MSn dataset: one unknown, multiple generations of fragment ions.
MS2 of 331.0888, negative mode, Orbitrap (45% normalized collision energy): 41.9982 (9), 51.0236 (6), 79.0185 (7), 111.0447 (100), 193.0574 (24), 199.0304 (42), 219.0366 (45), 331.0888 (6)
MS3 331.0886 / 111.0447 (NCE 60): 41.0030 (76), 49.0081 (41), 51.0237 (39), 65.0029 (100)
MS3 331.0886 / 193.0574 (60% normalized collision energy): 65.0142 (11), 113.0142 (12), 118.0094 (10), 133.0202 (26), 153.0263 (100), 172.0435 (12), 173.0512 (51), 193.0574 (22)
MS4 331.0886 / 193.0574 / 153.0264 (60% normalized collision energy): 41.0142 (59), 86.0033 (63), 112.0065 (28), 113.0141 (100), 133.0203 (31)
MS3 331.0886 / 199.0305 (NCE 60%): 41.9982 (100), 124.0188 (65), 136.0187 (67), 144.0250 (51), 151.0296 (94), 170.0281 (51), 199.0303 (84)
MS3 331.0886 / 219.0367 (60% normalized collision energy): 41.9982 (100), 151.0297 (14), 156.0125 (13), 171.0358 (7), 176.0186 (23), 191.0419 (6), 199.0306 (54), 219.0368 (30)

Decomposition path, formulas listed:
C17H13F2N2O3-, minus C11H6F2N2O gives C6H7O2-
C17H13F2N2O3-, minus C7H6O3 gives C10H7F2N2-, minus C3H4 gives C7H3F2N2-
C17H13F2N2O3-, minus C3H9FO3 gives C14H4FN2-
Ionization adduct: [M-H]-. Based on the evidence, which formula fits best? C17H14F2N2O3. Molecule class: Organoheterocyclic compounds > Quinolines and derivatives > Haloquinolines. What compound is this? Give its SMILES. COCc1ccc(C(=O)Nc2cc(C)nc3c(F)cc(F)cc23)o1.
